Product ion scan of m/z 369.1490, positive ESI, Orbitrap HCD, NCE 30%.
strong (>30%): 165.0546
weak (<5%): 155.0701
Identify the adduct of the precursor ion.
[M+H]+
Formulas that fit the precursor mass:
C8H24ClF2N8O2P (+0.2 ppm), C18H20N6OS (-0.6 ppm), C12H23Cl2FN8 (+2.8 ppm), C17H24N2O5S (+3.1 ppm), C11H22F5N4O2P (+4.5 ppm); 49 CHNOPSFCl formulas within 5 ppm
Formula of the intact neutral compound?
C17H24N2O5S
Major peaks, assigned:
165.0546 C9H9O3+
Substructures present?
amide; sulfone; methoxy; tertiary amine; benzene ring; piperazine
Molecular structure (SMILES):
COc1cc(OC)cc(C(=O)N2CCN(C3CCS(=O)(=O)C3)CC2)c1
